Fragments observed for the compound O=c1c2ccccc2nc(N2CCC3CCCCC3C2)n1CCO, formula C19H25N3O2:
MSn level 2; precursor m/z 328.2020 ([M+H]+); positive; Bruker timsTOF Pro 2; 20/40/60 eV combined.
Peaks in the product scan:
90.034, 15
140.144, 5 C9H18N+
145.040, 4 C8H5N2O+
146.024, 100
189.066, 84 C10H9N2O2+
328.202, 76 C19H26N3O2+
